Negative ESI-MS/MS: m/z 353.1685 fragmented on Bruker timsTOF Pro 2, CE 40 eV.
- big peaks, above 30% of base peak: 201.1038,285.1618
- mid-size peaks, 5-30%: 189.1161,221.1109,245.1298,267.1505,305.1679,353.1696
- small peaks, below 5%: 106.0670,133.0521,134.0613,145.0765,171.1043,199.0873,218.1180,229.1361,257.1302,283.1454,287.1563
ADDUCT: [M-H]-
FORMULA: C18H24F2N2O3
SMILES: c1c(C(=O)N2CCC(OC(F)F)C2)ccc(NC(=O)CC(C)C)c1C
